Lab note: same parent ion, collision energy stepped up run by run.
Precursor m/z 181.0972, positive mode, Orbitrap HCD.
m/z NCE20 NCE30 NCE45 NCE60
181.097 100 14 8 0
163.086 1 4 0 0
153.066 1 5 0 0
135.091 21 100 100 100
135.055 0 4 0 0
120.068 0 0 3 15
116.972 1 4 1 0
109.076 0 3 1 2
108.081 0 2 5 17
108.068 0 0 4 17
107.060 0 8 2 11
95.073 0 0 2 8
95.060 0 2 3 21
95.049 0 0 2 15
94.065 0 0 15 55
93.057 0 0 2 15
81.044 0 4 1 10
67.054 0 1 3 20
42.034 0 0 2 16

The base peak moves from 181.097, C9H13N2O2+, at the lowest energy to 135.091, C8H11N2+, at the highest.
Q: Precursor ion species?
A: [M+H]+
Q: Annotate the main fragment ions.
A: 135.091 C8H11N2+, 120.068 C7H8N2+, 108.081 C7H10N+, 108.068 C6H8N2+, 107.060 C6H7N2+, 95.060 C5H7N2+, 94.065 C6H8N+, 93.057 C6H7N+
Q: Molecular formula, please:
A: C9H12N2O2
Q: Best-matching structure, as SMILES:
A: C1CCc2nn(C)cc2C1C(=O)O
